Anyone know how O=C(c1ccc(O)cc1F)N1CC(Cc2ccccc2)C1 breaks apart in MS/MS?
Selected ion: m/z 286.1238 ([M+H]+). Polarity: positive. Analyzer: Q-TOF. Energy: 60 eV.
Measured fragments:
m/e intensity Annotation
65.039 3 C5H5+
77.039 4 C6H5+
83.030 68 C5H4F+
91.055 94 C7H7+
103.055 3
111.025 26 C6H4FO+
115.055 26 C9H7+
116.062 21 C9H8+
127.055 4 C10H7+
128.063 11 C10H8+
129.070 6 C10H9+
139.019 100 C7H4FO2+
CCS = 164.7
